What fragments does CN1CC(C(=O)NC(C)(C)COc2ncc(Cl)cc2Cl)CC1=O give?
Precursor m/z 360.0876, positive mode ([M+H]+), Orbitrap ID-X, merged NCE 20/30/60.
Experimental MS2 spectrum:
s (> 30 %) at m/z 154.0860 197.1282.
m (5–30 %) at m/z 44.0494 72.0806 100.0392 125.0708 126.0913.
w (≤ 5 %) at m/z 55.0541 73.0646 98.0599.
